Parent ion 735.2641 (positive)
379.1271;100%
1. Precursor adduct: [2M+Na]+
2. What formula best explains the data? C19H20N2O5
3. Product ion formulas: 379.1271 C19H20N2NaO5+
4. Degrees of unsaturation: 11
5. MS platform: Bruker timsTOF Pro 2
6. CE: 40 eV
7. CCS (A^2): 265.0
